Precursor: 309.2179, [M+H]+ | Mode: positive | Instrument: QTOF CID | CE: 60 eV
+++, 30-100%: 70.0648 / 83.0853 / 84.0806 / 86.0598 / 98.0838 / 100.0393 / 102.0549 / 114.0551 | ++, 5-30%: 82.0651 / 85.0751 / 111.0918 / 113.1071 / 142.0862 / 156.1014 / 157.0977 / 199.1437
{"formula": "C17H28N2O3", "smiles": "O=C1OC(C)CC1N1CCCN(C(=O)CC2CCCC2)CC1", "name": "3-[4-(2-cyclopentylacetyl)-1,4-diazepan-1-yl]-5-methyloxolan-2-one"}
